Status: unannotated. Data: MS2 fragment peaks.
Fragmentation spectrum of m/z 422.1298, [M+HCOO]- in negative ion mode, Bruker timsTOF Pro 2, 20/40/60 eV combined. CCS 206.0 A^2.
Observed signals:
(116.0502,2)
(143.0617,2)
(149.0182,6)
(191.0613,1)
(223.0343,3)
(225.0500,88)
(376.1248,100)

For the [M+HCOO]- case the neutral comes to 422.1298 - 44.9982 = 377.1316 Da.
Considering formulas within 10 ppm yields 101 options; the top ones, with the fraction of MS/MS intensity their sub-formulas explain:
C20H25ClNO2P +1.2 ppm, 100%
C20H19N5OS +1.5 ppm, 100%
C15H14F3N9 -2.2 ppm, 100%
C17H17F6N3 -2.8 ppm, 100%
C11H20ClN9O4 -2.9 ppm, 100%
C20H19N5OS and C15H14F3N9 explain the fragments about equally well. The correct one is C20H19N5OS (+1.5 ppm, RDBE 14).
Fragments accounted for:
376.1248 C20H18N5OS-, loss of formic acid from the adduct (CH2O2)
225.0500 C13H9N2S-, loss of C8H11N3O3
223.0343 C13H7N2S-, loss of C8H13N3O3
149.0182 C7H5N2S-, loss of C14H15N3O3
Cleavage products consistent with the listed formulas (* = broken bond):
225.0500 *c1cn(-c2ccccc2)nc1-c1cccs1
223.0343 *c1cn(-c2ccccc2)nc1-c1cccs1
149.0182 *c1cn(*)nc1-c1cccs1
Match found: C20H19N5OS / O=C(NCCCn1ccnc1)c1cn(-c2ccccc2)nc1-c1cccs1
